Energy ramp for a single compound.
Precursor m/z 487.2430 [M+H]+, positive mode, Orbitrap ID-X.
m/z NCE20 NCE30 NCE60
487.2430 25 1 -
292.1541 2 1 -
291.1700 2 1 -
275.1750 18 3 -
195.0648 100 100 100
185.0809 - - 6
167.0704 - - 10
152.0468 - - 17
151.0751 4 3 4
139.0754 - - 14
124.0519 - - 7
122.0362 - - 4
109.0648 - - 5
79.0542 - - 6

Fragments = 275.1750 C16H23N2O2+, 195.0648 C10H11O4+, 152.0468 C8H8O3+, 139.0754 C8H11O2+
Formula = C26H34N2O7
Smiles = COc1cc(CNC(=O)C2(C)CCN(C(=O)c3cc(OC)c(OC)c(OC)c3)CC2)cc(OC)c1
Name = N-[(3,5-DIMETHOXYPHENYL)METHYL]-4-METHYL-1-(3,4,5-TRIMETHOXYBENZOYL)PIPERIDINE-4-CARBOXAMIDE
